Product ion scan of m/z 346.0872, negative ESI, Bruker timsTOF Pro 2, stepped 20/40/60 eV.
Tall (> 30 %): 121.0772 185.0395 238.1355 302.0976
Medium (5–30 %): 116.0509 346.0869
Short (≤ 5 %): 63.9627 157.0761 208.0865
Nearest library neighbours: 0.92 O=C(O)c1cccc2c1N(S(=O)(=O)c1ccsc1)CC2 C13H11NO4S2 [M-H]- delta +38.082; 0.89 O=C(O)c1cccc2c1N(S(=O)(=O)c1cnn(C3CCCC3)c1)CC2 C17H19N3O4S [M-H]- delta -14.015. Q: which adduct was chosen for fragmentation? [M-H]-. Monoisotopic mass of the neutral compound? 347.0940. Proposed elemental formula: C16H17N3O4S. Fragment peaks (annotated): 302.0976 C15H16N3O2S-, 121.0772 C7H9N2-, 116.0509 C8H6N-. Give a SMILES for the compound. O=C(O)c1cccc2c1N(S(=O)(=O)c1cn3c(n1)CCCC3)CC2.
